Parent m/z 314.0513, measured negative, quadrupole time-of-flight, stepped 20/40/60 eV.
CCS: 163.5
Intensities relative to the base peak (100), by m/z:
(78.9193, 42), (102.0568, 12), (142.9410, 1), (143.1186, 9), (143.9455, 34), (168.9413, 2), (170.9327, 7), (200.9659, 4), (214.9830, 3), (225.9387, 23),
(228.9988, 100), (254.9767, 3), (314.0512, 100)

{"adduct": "[M-H]-", "formula": "C12H18BrN3O2", "smiles": "CCN(CC(=O)NC(C)C)C(=O)c1cc(Br)c[nH]1"}
